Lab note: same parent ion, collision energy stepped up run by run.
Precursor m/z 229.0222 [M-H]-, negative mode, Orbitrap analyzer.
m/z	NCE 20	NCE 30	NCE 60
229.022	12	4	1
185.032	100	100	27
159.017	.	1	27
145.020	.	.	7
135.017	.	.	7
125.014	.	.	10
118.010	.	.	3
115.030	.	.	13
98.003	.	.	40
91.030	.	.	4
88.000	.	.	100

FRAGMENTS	185.032 C8H4F3N2-, 125.014 C8HN2-, 115.030 C7H3N2-, 98.003 C7N-
FORMULA	C9H5F3N2O2
SMILES	c1c(C(=O)O)ccn2cc(C(F)(F)F)nc12
